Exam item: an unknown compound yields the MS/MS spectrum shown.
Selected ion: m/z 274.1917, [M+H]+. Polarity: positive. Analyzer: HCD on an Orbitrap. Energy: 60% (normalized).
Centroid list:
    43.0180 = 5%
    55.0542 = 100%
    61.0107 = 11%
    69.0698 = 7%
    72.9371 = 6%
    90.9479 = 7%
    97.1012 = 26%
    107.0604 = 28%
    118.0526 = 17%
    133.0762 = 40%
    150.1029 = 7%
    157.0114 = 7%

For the [M+H]+ case the neutral comes to 274.1917 - 1.0073 = 273.1844 Da.
A 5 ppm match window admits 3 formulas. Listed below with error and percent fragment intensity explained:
C16H23N3O +1.1 ppm, 88%
C13H24FN3O2 -3.0 ppm, 53%
C14H28NO2P -4.9 ppm, 53%
Chosen: C16H23N3O. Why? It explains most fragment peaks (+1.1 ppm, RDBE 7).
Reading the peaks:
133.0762 C8H9N2+, loss of C8H15NO
118.0526 C7H6N2+, loss of C9H18NO
107.0604 C6H7N2+, loss of C10H17NO
97.1012 C7H13+, loss of C9H11N3O
55.0542 C4H7+, loss of C12H17N3O
Substructure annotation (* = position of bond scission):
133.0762 *C1(c2ncccn2)CCC1
97.1012 *C1CCC(C)(C)C1
Pretty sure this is CC1(C)CCC(C(=O)NC2(c3ncccn3)CCC2)C1 - formula checks out as C16H23N3O.
